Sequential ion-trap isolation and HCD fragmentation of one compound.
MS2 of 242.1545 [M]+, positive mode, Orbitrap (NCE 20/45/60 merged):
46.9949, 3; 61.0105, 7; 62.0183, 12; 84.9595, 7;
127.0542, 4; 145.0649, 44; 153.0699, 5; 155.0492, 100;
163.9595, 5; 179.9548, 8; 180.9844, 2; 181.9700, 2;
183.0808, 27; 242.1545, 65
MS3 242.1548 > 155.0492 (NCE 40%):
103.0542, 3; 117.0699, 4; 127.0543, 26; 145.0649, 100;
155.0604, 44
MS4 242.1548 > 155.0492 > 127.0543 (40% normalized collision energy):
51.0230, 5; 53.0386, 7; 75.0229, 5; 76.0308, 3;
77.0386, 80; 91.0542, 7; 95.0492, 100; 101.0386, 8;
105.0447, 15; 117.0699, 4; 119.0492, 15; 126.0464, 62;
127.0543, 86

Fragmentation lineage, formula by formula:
C16H20NO+ -(C5H13N)-> C11H7O+ -(CO)-> C10H7+
FORMULA: C16H20NO+
SMILES: c1cc2ccccc2cc1C(=O)CC[N+](C)(C)C
NAME: beta-NETA
